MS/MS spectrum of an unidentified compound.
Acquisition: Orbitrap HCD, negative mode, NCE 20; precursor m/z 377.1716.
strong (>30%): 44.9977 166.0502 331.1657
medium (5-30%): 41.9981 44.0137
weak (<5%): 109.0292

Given [M+HCOO]-, one obtains M = 377.1716 - 44.9982 = 332.1734 Da.
Only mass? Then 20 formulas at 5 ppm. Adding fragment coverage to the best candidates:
C18H24N2O4 -0.6 ppm, 100%
C13H25ClN6O2 +1.9 ppm, 100%
C12H25N6O3P +2.5 ppm, 100%
Fragment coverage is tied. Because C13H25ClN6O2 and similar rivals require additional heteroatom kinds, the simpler C18H24N2O4 is chosen (-0.6 ppm; RDBE 8).
Fragment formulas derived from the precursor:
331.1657 C18H23N2O4-, loss of formic acid from the adduct (CH2O2)
166.0502 C8H8NO3-, loss of C11H17NO3
44.0137 CH2NO-, loss of C18H23NO5
41.9981 CNO-, loss of C18H25NO5; cyanate
Interpreted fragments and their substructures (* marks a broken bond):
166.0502 *C(=O)NCCC(O)c1ccoc1
So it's CCCCOc1ccc(NC(=O)NCCC(O)c2ccoc2)cc1, which fits C18H24N2O4.
